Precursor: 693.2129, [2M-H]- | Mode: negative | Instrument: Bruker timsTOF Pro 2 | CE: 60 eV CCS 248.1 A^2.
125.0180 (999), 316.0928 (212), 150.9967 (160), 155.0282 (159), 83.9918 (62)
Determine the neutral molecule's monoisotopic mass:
347.1104
Anyone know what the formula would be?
C17H18FN3O2S
Which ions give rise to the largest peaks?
316.0928 C16H15FN3OS-; 150.9967 C6H3N2OS-; 125.0180 C5H5N2S-
Unsaturation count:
10
Q: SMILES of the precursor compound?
O=C(NCC1(c2cccc(F)c2)CC1)Nc1nc2c(s1)COCC2
